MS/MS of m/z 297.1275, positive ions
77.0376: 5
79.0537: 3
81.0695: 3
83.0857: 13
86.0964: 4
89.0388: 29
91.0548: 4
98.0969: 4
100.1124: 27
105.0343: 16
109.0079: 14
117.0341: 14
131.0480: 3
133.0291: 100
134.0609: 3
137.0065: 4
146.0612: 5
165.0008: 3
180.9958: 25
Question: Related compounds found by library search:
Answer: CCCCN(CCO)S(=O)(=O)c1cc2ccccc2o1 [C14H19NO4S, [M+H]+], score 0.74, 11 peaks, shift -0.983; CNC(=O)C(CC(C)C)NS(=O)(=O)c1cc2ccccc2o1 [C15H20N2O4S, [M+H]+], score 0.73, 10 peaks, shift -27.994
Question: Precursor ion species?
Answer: [M+H]+
Question: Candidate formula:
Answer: C14H20N2O3S
Question: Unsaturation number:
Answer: 6
Question: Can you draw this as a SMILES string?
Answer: CCCCC(CN)NS(=O)(=O)c1cc2ccccc2o1
Question: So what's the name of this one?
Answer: N-(1-aminohexan-2-yl)-1-benzofuran-2-sulfonamide
Question: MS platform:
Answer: Bruker timsTOF Pro 2
Question: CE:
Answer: 40 eV
Question: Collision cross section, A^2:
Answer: 173.4
